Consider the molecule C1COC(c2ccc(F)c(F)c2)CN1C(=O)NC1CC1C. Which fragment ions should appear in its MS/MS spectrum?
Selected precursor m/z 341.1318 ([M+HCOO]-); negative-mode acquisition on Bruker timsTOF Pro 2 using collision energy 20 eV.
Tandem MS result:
**MAJOR (>30%)** 198.0738 [C10H10F2NO-] / 295.1246 [C15H17F2N2O2-]
**MODERATE (5-30%)** 155.0317 [C8H5F2O-] / 158.0610 [C10H8NO-] / 168.0641 [C9H8F2N-] / 178.0677 [C10H9FNO-]
**MINOR (<5%)** 169.0481 [C9H7F2O-] / 296.1337
CCS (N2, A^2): 178.5
